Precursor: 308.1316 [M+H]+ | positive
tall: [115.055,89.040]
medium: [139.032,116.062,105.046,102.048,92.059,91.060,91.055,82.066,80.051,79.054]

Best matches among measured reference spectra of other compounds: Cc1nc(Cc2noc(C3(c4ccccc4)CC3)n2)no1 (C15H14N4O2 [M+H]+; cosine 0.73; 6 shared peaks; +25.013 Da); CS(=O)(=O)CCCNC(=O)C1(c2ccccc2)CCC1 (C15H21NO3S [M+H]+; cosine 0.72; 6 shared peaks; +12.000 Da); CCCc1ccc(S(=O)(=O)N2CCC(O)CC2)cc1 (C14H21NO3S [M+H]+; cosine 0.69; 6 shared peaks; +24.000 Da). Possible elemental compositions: C16H21NO3S (+0.4 ppm), C14H15F2N5O (-0.5 ppm), C8H17F4N5O3 (-7.9 ppm), C14H20F3NOS (+8.3 ppm), C12H23ClN3O2P (+8.7 ppm); 31 CHNOPSFCl formulas within 10 ppm. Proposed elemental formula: C16H21NO3S. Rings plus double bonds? 7. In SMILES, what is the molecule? O=S(=O)(c1ccc(C2CC2)cc1)N1CCOCC2(CC2)C1. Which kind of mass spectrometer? Bruker timsTOF Pro 2. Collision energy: 60 eV. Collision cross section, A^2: 169.1.
